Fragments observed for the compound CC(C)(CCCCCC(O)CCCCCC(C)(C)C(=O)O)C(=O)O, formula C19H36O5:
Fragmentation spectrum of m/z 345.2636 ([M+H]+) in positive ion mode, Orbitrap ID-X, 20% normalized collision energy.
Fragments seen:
m/z;rel. int.;label
263.236;100.0;C18H31O+
291.231;18.3;C19H31O2+
309.241;12.6;C19H33O3+
